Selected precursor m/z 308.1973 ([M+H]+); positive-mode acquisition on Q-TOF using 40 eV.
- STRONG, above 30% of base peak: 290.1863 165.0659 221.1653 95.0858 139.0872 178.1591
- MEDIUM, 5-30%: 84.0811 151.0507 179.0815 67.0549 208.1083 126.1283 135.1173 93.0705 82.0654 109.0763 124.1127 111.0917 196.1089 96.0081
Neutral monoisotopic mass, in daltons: 307.1896
Formula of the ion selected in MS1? C16H26N3O3+
Annotate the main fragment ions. 290.1863 C16H24N3O2+, 221.1653 C13H21N2O+, 165.0659 C8H9N2O2+, 139.0872 C7H11N2O+, 95.0858 C7H11+
Fragment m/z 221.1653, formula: C13H21N2O+
Identify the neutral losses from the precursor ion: H2O (water) to 290.1863
Any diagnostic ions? 84.0811 = tetrahydropyridinium (piperidine type)
What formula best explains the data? C16H25N3O3
What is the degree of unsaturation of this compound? 6
Groups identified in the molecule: amide; alcohol; tertiary amine; piperidine
What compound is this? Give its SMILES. O=C(NC1CCN(CC2(O)CCCCC2)CC1)c1ccon1
